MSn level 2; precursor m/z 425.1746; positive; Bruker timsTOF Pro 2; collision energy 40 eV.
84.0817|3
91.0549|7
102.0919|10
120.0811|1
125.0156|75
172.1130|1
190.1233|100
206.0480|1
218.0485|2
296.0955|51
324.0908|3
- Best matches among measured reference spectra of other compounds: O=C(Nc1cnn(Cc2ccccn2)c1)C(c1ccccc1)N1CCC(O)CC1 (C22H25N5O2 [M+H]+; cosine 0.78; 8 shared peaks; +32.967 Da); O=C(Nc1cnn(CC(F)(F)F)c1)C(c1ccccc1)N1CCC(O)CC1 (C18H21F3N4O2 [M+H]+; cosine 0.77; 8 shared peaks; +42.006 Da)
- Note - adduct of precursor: [M+H]+
- Neutral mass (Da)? 424.1666
- Candidate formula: C23H25ClN4O2
- Assigned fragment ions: 296.0955 C17H15ClN3+; 190.1233 C12H16NO+; 125.0156 C7H6Cl+
- How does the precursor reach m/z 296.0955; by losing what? C6H11NO2
- What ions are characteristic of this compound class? 125.0156 = chlorobenzyl, 91.0549 = benzyl/tropylium, 84.0817 = tetrahydropyridinium (piperidine type)
- Candidate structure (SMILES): c1cc(Cn2cc(NC(=O)C(c3ccccc3)N3CCC(O)CC3)cn2)ccc1Cl
